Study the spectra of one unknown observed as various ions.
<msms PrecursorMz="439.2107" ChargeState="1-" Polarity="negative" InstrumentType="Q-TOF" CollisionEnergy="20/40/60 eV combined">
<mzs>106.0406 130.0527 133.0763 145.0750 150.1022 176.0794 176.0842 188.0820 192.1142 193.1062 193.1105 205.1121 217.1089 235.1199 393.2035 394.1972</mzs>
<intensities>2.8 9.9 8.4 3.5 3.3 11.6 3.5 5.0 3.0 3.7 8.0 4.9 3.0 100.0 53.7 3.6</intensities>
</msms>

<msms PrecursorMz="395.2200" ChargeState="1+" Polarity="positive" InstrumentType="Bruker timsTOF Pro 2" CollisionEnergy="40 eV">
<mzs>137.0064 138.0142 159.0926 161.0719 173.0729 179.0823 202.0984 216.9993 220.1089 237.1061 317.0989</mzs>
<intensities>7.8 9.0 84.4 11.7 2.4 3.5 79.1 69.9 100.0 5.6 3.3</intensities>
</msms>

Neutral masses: 394.2125 from 439.2107 as [M+HCOO]-, 394.2127 from 395.2200 as [M+H]+.
1. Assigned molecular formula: C21H26N6O2
2. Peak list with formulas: from the [M+HCOO]- precursor, 393.2035 C21H25N6O2-; 235.1199 C11H15N4O2-; 193.1105 C9H13N4O-; 188.0820 C10H10N3O-; 133.0763 C8H9N2-
3. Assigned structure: O=C(NCCc1nc2ccccc2n1C)c1cnn2c1CC(CNC(C)=O)CC2
